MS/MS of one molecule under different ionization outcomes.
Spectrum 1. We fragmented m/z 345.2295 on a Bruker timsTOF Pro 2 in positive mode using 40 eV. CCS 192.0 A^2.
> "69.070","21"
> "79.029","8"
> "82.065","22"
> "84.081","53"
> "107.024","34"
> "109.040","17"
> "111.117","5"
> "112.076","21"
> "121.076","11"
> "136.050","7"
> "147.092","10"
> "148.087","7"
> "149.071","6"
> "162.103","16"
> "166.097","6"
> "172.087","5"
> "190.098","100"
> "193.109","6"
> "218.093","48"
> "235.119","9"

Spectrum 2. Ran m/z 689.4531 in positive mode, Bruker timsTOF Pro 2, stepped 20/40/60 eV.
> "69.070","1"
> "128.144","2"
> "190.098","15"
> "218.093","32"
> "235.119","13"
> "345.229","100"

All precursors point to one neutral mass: 344.2222 from 345.2295 as [M+H]+, 344.2229 from 689.4531 as [2M+H]+.
Deduce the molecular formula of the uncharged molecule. C19H28N4O2. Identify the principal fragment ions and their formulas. from the [2M+H]+ precursor, 345.229 C19H29N4O2+, 235.119 C11H15N4O2+, 218.093 C11H12N3O2+, 190.098 C10H12N3O+. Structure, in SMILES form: Cc1nc(C#N)c(N2CCC(C(=O)NC3CCCC(C)CC3)CC2)o1.
